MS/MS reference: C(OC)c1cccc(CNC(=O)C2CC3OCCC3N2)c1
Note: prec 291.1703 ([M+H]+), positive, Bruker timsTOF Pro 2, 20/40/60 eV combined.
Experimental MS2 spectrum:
**strong, over 30%** 94.0655 [C6H8N+], 105.0703 [C8H9+], 112.0761 [C6H10NO+]
**medium, 5 to 30%** 77.0385 [C6H5+], 110.0603 [C6H8NO+], 122.0966 [C8H12N+], 135.0808 [C9H11O+], 242.1179 [C15H16NO2+], 259.1442 [C15H19N2O2+], 291.1708 [C16H23N2O3+]
**weak, up to 5%** 79.0541 [C6H7+], 84.0804 [C5H10N+], 93.0574 [C6H7N+], 103.0545 [C8H7+], 152.1074 [C9H14NO+], 214.1226 [C14H16NO+]
CCS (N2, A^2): 169.6
